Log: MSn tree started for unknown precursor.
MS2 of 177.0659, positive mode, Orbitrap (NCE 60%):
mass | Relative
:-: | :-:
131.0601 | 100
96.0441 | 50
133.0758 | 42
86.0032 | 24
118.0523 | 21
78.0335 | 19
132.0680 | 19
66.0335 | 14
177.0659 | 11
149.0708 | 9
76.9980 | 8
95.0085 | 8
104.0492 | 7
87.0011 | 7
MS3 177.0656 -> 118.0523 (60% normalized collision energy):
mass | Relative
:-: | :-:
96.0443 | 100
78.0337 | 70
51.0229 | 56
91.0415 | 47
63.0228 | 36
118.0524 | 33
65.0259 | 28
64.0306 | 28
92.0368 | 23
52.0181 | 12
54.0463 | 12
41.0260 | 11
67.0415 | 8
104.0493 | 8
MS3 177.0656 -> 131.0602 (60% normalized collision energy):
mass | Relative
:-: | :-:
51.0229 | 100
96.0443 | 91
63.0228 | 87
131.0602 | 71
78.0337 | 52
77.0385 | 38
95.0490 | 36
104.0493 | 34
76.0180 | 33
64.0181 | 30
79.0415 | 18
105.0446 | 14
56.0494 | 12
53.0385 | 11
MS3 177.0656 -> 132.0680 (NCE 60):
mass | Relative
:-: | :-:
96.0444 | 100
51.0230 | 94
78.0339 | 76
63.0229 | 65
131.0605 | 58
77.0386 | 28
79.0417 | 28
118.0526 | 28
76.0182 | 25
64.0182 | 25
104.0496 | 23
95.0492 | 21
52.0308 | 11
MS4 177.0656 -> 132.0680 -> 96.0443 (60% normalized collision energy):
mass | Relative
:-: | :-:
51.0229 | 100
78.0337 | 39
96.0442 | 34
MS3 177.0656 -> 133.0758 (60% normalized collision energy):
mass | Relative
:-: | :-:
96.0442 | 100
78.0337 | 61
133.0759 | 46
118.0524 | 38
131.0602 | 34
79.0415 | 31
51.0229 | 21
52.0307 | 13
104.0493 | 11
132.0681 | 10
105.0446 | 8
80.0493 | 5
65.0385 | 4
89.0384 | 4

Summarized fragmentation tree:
C9H9N2O2+ -(C2H3O2)-> C7H6N2+
C9H9N2O2+ -(CH2O2)-> C8H7N2+
C9H9N2O2+ -(CHO2)-> C8H8N2+
C9H9N2O2+ -(CO2)-> C8H9N2+
{"adduct": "[M+H]+", "formula": "C9H8N2O2", "smiles": "Cc1cnc2cc(C(=O)O)ccn12", "name": "3-METHYLIMIDAZO[1,2-A]PYRIDINE-7-CARBOXYLIC ACID"}
